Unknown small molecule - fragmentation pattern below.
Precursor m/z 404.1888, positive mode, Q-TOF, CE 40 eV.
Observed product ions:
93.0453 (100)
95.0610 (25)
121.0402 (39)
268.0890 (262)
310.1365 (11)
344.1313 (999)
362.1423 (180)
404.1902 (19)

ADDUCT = [M+H]+
FORMULA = C23H22FN5O
GROUPS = amide; benzene ring; imidazole; aryl fluoride
SMILES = Cc1cnc(C(=O)Nc2c(C)cccc2-c2nc3cc(F)ccc3n2C(C)C)cn1
